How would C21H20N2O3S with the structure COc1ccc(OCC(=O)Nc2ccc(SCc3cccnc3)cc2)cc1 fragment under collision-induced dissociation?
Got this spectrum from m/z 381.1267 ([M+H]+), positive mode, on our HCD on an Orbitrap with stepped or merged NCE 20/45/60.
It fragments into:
93.0569;1.00
381.1265;0.26
257.0743;0.14
92.0491;0.04
137.0595;0.03
94.0648;0.03
217.0795;0.03
124.0212;0.02
109.0644;0.02
